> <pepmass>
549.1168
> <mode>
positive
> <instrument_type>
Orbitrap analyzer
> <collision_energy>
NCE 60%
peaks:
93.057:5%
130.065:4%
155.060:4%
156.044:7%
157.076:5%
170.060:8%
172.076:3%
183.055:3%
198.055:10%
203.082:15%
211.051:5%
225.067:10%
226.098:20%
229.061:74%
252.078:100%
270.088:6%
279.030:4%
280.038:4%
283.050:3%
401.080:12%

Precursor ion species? [M+H]+
Which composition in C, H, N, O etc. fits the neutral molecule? C23H16F8N4O3
MS2 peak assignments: 270.088 C14H12N3O3+; 198.055 C12H8NO2+; 183.055 C11H7N2O+; 172.076 C11H10NO+; 170.060 C11H8NO+; 157.076 C10H9N2+; 155.060 C10H7N2+
Identity: APS6-45
Putative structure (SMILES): CNC(=O)c1cc(Oc2ccc(NC(=O)Nc3cc(C(F)(C(F)(F)F)C(F)(F)F)ccc3F)cc2)ccn1
